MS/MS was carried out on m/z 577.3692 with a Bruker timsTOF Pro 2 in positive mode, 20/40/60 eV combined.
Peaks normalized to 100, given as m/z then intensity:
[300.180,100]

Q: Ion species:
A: [2M+Na]+
Q: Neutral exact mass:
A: 277.1903
Q: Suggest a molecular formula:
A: C14H23N5O
